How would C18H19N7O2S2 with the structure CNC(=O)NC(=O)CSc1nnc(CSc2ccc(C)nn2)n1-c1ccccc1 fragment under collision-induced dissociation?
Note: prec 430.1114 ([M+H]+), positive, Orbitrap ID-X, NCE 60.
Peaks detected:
115.050 = 0.52 = C4H7N2O2+
117.057 = 0.23
148.021 = 1.00
173.017 = 0.36 = C9H5N2S+
174.024 = 0.58
175.032 = 0.26 = C9H7N2S+
202.043 = 0.93
